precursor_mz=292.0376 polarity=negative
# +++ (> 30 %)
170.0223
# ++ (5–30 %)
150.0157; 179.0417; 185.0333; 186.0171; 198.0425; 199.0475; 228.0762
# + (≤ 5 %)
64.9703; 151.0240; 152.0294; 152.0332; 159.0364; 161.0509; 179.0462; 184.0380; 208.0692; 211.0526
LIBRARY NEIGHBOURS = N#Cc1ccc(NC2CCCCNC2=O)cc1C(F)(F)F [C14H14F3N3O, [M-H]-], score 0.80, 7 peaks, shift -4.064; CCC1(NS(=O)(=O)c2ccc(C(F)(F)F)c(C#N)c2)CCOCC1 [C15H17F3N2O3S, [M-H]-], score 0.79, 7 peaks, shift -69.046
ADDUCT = [M-H]-
NEUTRAL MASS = 293.0446
FORMULA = C10H10F3N3O2S
FRAGMENTS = 170.0223 C8H3F3N-
SMILES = N#Cc1ccc(S(=O)(=O)NCCN)cc1C(F)(F)F
INSTRUMENT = Bruker timsTOF Pro 2
COLLISION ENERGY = 40 eV
CCS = 156.2
